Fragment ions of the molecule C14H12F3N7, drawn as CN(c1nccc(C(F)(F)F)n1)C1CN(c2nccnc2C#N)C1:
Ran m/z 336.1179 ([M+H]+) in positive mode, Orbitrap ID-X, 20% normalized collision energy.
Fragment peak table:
159.066 98 C8H7N4+
215.066 49
216.074 71 C9H9F3N3+
309.107 20 C13H12F3N6+
336.117 999 C14H13F3N7+
